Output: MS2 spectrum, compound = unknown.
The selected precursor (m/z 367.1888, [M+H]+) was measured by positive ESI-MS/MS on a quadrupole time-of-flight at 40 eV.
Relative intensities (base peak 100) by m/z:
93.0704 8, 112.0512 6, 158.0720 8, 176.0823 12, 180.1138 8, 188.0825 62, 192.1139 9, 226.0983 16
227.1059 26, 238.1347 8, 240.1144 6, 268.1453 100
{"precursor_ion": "C19H23N6O2+", "formula": "C19H22N6O2", "rdbe": "12", "groups": "aniline nitrogen; nitrile; pyridine; pyrrolidine", "smiles": "Cn1c(C2C(C3CC3)CCN2c2nc3c(cc2C#N)CCOC3)n[nH]c1=O"}
